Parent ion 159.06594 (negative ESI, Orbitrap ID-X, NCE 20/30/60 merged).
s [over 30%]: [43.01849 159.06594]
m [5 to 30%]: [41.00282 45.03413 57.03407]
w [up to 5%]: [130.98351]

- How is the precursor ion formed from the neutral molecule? [M-H]-
- Neutral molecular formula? C7H12O4
- Report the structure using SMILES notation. CCOC1(C(=O)O)CCOC1
- State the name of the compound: 3-ethoxyoxolane-3-carboxylic acid
